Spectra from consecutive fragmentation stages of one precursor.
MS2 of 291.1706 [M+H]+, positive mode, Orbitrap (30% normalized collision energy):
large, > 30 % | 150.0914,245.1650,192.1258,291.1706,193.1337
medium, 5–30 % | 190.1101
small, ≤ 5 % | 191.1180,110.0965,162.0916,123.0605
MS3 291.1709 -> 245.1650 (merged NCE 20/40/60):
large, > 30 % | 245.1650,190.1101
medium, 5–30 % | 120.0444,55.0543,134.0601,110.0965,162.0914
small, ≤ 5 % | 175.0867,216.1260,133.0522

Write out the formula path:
C16H23N2O3+ -(CH2O2)-> C15H21N2O+
1. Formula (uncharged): C16H22N2O3
2. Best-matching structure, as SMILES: COc1ccccc1N1CCN(C(C(=O)O)C2CC2)CC1
